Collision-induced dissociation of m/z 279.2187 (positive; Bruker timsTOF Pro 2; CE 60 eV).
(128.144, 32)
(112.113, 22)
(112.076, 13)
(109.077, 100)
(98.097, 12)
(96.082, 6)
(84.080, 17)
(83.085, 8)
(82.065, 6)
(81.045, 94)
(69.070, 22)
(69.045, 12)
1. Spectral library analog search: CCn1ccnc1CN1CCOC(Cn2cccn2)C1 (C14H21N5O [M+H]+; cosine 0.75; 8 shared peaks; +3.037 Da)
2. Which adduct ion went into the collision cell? [M+H]+
3. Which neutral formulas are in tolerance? C15H26N4O (+2.7 ppm), C8H23FN10 (+8.3 ppm), C12H30N4OS (-9.4 ppm); 7 CHNOPSFCl formulas within 10 ppm
4. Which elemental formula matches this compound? C15H26N4O
5. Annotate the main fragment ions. 128.144 C8H18N+, 112.113 C7H14N+, 112.076 C6H10NO+, 109.077 C6H9N2+, 98.097 C6H12N+, 84.080 C5H10N+, 81.045 C4H5N2+, 69.070 C5H9+
6. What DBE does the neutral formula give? 5
7. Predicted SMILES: N(CCCn1cccn1)C(=O)N1CCCC(C)(C)CC1
8. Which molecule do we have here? 4,4-dimethyl-N-[3-(1H-pyrazol-1-yl)propyl]azepane-1-carboxamide
